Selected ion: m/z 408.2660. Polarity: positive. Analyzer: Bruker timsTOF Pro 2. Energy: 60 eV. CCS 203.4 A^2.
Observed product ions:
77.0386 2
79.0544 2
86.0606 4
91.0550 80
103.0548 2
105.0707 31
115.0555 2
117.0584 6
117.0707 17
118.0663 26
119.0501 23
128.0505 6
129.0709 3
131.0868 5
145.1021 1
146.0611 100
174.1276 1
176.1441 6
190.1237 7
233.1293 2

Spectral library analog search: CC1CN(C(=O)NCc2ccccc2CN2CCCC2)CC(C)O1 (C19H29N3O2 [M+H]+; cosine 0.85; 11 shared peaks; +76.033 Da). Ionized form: [M+H]+. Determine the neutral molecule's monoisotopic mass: 407.2573. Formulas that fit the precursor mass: C19H39Cl2N5 (+1.2 ppm), C25H33N3O2 (+3.6 ppm), C17H37N5O4S (+5.2 ppm); 39 CHNOPSFCl formulas within 10 ppm. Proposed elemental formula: C25H33N3O2. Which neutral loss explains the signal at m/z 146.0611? C16H26N2O. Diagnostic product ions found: 91.0550 = benzyl/tropylium. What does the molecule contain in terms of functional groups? tertiary amine; urea; benzene ring; piperidine; morpholine. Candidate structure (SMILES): O=C(NCc1ccccc1CN1CCOCC1)N1CCC(Cc2ccccc2)CC1.
